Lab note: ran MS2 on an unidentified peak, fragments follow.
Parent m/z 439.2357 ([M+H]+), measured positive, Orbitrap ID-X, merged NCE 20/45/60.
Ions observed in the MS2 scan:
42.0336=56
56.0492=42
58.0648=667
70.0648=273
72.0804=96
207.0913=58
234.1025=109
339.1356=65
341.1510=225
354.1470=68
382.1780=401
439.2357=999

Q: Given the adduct [M+H]+, what is the neutral mass? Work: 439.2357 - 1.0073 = 438.2284 Da.
My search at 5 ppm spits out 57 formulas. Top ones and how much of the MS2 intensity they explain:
C22H35N2O5P +0.1 ppm, 79%
C25H26N8 +0.9 ppm, 82%
C17H27F5N8 +1.2 ppm, 82%
Coverage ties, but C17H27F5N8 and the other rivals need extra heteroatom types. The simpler C25H26N8 is right (+0.9 ppm; RDBE 17).
Annotated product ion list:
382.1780 C22H20N7+, loss of C3H7N
341.1510 C20H17N6+, loss of C5H10N2
72.0804 C4H10N+, loss of C21H17N7
70.0648 C4H8N+, loss of C21H19N7
58.0648 C3H8N+, loss of C22H19N7
Cleaved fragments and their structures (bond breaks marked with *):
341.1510 *c1ccc(-c2cnc3[nH]c4c(C)nc(-c5cnn(C)c5)nc4c3c2)cc1
This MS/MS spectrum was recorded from c1nc2[nH]c3c(C)nc(-c4cnn(C)c4)nc3c2cc1-c1ccc(N2CCN(C)CC2)cc1, which has the formula C25H26N8.
